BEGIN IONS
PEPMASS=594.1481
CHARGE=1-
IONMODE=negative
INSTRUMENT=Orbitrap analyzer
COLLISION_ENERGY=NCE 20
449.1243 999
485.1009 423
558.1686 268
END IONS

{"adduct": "[M+Cl]-", "formula": "C30H27ClFN5O3", "fragments": "558.1686 C30H26ClFN5O3-", "smiles": "CC#CC(=NOCC1COCCN1)c1ccc2ncnc(Nc3ccc(OCc4cccc(F)c4)c(Cl)c3)c2c1", "name": "Epertinib"}
